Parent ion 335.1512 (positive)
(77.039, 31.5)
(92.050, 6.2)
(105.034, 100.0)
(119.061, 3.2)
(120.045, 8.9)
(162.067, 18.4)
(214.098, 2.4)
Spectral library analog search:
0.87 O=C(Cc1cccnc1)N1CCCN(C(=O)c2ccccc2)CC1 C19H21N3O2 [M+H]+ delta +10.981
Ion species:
[M+H]+
Possible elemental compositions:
C19H18N4O2 (+2.8 ppm), C14H16F2N8 (-8.0 ppm), C12H25ClF2N2O4 (-9.5 ppm); 55 CHNOPSFCl formulas within 10 ppm
Elemental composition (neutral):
C19H18N4O2
Which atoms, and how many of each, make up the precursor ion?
C19H19N4O2+
Which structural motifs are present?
amide, benzene ring, pyridine
What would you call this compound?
N-{1-[5-(6-methylpyridin-3-yl)-1,2,4-oxadiazol-3-yl]cyclobutyl}benzamide
Write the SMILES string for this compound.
O=C(NC1(c2noc(-c3ccc(C)nc3)n2)CCC1)c1ccccc1
Instrument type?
Bruker timsTOF Pro 2
CE:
40 eV
CCS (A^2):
183.0
